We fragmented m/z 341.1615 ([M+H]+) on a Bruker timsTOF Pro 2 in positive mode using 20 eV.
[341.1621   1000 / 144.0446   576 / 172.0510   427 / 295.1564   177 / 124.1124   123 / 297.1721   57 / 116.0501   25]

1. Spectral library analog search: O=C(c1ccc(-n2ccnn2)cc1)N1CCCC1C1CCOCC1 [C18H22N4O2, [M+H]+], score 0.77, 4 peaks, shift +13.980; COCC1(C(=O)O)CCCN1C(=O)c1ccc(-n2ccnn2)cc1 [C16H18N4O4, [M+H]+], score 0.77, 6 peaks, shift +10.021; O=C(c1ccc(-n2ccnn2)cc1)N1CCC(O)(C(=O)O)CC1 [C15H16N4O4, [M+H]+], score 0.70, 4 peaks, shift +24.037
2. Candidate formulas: C18H20N4O3 (+2.0 ppm), C18H28O2S2 (+3.4 ppm), C16H17FN8 (-5.3 ppm), C18H25FO3S (+9.9 ppm); 50 CHNOPSFCl formulas within 10 ppm
3. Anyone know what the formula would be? C18H20N4O3
4. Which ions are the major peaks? 295.1564 C17H19N4O+, 172.0510 C9H6N3O+, 144.0446 C9H6NO+
5. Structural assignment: O=C(O)C1CC2CCCCC2N1C(=O)c1ccc(-n2ccnn2)cc1
